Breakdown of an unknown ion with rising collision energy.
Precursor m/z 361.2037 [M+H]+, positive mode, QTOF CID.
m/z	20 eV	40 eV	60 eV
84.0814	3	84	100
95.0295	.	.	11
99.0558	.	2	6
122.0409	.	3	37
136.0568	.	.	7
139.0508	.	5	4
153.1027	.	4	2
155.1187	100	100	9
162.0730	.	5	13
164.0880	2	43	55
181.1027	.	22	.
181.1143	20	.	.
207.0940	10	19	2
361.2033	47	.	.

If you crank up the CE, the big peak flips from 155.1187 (C8H15N2O+) to 84.0814 (C5H10N+).
Major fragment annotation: 207.0940 C11H12FN2O+; 181.1143 C10H14FN2+; 164.0880 C10H11FN+; 162.0730 C10H9FN+; 155.1187 C8H15N2O+; 122.0409 C7H5FN+; 95.0295 C6H4F+; 84.0814 C5H10N+
Assigned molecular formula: C19H25FN4O2
Structure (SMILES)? O=C(NC1CCN(c2ccc(F)cc2)C1)NC1CCN(C2CCC2)C1=O
